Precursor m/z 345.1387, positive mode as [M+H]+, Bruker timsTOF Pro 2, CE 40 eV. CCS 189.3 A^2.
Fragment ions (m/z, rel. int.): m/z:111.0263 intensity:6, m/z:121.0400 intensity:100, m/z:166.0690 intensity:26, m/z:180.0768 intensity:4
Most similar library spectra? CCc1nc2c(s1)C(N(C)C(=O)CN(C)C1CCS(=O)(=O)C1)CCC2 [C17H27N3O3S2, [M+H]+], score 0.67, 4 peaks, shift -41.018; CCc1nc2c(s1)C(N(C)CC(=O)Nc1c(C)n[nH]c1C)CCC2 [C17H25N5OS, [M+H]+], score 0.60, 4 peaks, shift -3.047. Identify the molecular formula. C17H20N4O2S. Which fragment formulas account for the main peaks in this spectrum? 180.0768 C8H10N3O2+, 166.0690 C9H12NS+, 121.0400 C6H5N2O+, 111.0263 C6H7S+. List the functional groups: amide; pyridine; thiazole. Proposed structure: c12sc(CC)nc1CCCC2N(C)C(=O)C(=O)Nc1cccnc1.
